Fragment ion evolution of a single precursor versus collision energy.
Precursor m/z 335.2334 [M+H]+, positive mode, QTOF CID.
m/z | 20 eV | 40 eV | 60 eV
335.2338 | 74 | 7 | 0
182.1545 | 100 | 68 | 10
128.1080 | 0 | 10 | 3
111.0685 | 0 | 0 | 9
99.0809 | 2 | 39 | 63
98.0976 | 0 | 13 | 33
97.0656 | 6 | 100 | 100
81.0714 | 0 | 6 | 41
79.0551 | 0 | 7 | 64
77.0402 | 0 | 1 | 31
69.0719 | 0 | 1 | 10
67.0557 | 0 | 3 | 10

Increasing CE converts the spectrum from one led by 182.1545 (C11H20NO+) to one led by 97.0656 (C6H9O+).
1. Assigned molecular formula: C19H30N2O3
2. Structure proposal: COc1cc(NC2CCN(CC3CCOCC3)CC2)cc(OC)c1
3. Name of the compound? N-(3,5-dimethoxyphenyl)-1-[(oxan-4-yl)methyl]piperidin-4-amine
